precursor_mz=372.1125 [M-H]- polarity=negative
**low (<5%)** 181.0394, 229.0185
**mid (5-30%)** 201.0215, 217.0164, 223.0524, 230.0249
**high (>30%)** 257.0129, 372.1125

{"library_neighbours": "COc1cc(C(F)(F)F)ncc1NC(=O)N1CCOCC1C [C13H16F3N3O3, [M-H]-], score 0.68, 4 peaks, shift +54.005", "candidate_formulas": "C19H20ClN3O3 (+1.2 ppm), C11H21ClF5N3O3 (+1.7 ppm), C25H15N3O (-4.7 ppm), C15H24N3O4PS (-7.3 ppm), C22H16FN3O2 (-7.7 ppm); 103 CHNOPSFCl formulas within 10 ppm", "formula": "C19H20ClN3O3", "smiles": "Cc1cc(Cl)c2c(c1)c(=O)c(C#N)cn2CC(=O)N1CC(C)OC(C)C1", "instrument": "Bruker timsTOF Pro 2", "collision_energy": "stepped 20/40/60 eV", "ccs": "202.4"}
